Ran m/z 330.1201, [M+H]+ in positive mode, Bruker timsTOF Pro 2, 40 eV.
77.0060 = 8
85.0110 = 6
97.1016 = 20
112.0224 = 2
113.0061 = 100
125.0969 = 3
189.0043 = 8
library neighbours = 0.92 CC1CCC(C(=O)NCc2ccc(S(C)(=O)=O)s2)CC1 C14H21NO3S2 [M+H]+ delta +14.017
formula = C15H23NO3S2
smiles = CCS(=O)(=O)c1ccc(CNC(=O)CC2CCCCC2)s1
